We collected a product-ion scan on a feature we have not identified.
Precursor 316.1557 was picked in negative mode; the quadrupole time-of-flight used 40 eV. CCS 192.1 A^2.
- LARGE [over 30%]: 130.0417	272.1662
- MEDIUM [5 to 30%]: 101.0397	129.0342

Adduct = [M-H]-
Formula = C18H23NO4
Smiles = CC(C)C1CN(Cc2ccc3oc(C(=O)O)cc3c2)CCCO1
Name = 5-{[2-(propan-2-yl)-1,4-oxazepan-4-yl]methyl}-1-benzofuran-2-carboxylic acid
